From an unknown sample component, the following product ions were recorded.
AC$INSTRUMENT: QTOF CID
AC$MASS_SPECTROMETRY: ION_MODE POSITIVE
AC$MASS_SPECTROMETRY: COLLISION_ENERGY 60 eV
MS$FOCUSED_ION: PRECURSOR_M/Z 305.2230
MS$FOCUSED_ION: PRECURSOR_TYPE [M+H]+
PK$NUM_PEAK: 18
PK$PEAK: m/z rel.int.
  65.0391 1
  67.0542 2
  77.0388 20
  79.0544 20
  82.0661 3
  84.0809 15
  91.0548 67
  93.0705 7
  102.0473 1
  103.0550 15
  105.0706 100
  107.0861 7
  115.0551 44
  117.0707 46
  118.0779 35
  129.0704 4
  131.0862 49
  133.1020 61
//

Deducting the [M+H]+ adduct from the precursor gives 305.2230 - 1.0073 = 304.2157 Da.
Even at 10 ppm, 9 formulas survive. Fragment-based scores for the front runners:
C11H28N8S -0.1 ppm, 11%
C18H28N2O2 +2.1 ppm, 100%
C13H29ClN6 +4.9 ppm, 4%
C11H25FN8O +7.2 ppm, 19%
C13H26F2N6 -9.8 ppm, 19%
Note: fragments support C18H28N2O2 best. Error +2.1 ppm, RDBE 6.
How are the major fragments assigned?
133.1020 C10H13+, loss of C8H16N2O2
131.0862 C10H11+, loss of C8H18N2O2
118.0779 C9H10+, loss of C9H19N2O2
117.0707 C9H9+, loss of C9H20N2O2
115.0551 C9H7+, loss of C9H22N2O2
105.0706 C8H9+, loss of C10H20N2O2
91.0548 C7H7+, loss of C11H22N2O2; benzyl/tropylium
79.0544 C6H7+, loss of C12H22N2O2
77.0388 C6H5+, loss of C12H24N2O2; phenyl
Identified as CCOCC1CCN(C(=O)NC(C)c2cc(C)ccc2C)C1 (molecular formula C18H28N2O2).
